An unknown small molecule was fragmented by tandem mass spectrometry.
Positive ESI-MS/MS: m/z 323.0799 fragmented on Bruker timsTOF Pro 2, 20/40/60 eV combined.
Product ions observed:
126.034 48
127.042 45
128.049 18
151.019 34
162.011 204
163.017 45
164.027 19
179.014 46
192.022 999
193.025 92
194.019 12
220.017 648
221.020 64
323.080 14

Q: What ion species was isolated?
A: [M+H]+
Q: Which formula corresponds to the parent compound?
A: C15H15ClN2O4
Q: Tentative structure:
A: CCC(NC(=O)COc1ccc(Cl)c2cccnc12)C(=O)O
